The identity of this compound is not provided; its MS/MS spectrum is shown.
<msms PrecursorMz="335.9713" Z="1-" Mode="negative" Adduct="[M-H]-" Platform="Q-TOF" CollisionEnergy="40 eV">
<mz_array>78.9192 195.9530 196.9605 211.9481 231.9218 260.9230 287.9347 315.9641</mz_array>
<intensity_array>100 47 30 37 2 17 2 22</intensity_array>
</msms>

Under [M-H]-, neutral M equals 335.9713 + 1.0073 = 336.9786 Da.
Allowing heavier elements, C11H13BrFNO3S fits at +0.7 ppm (RDBE 5).
Observed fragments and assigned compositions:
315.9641 C11H11BrNO3S-, loss of hydrogen fluoride (FH)
260.9230 C8H6BrO3S-, loss of C3H6FN
196.9605 C8H6BrO-, loss of C3H6FNO2S
195.9530 C8H5BrO-, loss of C3H7FNO2S
78.9192 Br-, loss of C11H12FNO3S; bromide
Which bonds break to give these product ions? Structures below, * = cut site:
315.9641 *CCCNS(=O)(=O)c1cc(Br)cc2c1OCC2
260.9230 *S(=O)(=O)c1cc(Br)cc2c1OCC2
196.9605 *c1cc(Br)cc2c1OCC2
195.9530 *c1cc(Br)cc2c1OCC2
Answer: C11H13BrFNO3S, O=S(=O)(NCCCF)c1cc(Br)cc2c1OCC2
